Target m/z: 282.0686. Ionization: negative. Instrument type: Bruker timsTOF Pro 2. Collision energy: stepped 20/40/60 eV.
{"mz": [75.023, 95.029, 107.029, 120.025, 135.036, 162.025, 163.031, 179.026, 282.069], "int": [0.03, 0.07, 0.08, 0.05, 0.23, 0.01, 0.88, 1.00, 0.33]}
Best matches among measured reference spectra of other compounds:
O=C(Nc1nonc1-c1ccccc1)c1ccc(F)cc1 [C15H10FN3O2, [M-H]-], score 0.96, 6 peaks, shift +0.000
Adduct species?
[M-H]-
Formula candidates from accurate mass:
C15H10FN3O2 (+0.6 ppm), C17H14ClNO (-1.8 ppm), C9H16Cl2FN5 (-2.8 ppm), C8H7F2N9O (+6.1 ppm), C10H13N5O3S (+6.9 ppm); 34 CHNOPSFCl formulas within 10 ppm
State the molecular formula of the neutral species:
C15H10FN3O2
Assign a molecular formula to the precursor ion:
C15H9FN3O2-
Fragment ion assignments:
120.025 C7H3FN-; 107.029 C7H4F-; 95.029 C6H4F-
Which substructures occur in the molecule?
amide; benzene ring; aryl fluoride
Report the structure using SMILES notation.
C(=O)(Nc1nonc1-c1ccccc1)c1cccc(F)c1
